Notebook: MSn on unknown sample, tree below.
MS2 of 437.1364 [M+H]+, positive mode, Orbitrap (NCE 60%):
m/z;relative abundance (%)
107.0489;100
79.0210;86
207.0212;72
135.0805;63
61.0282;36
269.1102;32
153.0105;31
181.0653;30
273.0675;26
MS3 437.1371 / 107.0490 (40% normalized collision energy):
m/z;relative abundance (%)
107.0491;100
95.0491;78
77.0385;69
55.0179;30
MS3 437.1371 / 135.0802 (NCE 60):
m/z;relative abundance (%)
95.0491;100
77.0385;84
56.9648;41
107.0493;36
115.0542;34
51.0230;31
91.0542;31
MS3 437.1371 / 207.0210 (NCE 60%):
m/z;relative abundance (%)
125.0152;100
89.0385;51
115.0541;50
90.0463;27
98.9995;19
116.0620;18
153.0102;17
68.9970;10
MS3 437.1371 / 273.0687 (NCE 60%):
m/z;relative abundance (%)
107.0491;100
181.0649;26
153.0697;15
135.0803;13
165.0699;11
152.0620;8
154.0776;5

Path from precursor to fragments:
C22H26ClO7+, minus C15H19ClO6 gives C7H7O+
C22H26ClO7+, minus C13H15ClO6 gives C9H11O+
C22H26ClO7+, minus C11H18O5 gives C11H8ClO2+
C22H26ClO7+, minus C6H12O5 gives C16H14ClO2+
{"formula": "C22H25ClO7", "smiles": "CCOc1ccc(Cc2cc(C34OCC(CO)(O3)C(O)C(O)C4O)ccc2Cl)cc1", "name": "Ertugliflozin"}
